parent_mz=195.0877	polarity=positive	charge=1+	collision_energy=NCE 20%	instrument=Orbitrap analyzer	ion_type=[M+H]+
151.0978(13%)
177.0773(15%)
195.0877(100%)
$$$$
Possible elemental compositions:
C8H10N4O2 (+0.2 ppm), C8H18OS2 (+2.7 ppm)
Formula:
C8H10N4O2
Peak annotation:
177.0773 C8H9N4O+, 151.0978 C7H11N4+
Does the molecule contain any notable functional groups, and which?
carboxylic acid
In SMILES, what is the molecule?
CC1=C(C(=O)O)Cn2ncnc2N1C
